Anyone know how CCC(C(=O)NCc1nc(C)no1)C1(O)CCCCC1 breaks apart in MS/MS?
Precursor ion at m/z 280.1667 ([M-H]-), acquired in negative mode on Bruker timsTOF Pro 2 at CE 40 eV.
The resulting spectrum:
```
71.0252 (4%)
86.0615 (33%)
95.0249 (4%)
98.0126 (4%)
111.0319 (5%)
114.0552 (5%)
125.0719 (70%)
126.0567 (100%)
```
CCS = 170.1
